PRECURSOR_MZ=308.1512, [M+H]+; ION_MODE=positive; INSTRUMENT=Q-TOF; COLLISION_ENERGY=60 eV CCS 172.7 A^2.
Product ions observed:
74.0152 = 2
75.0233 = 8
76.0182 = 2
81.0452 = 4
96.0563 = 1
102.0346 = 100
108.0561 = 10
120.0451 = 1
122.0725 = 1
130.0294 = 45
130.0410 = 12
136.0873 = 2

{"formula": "C17H17N5O", "smiles": "N#Cc1ccc(C(=O)N2CCCN(c3cccnn3)CC2)cc1"}
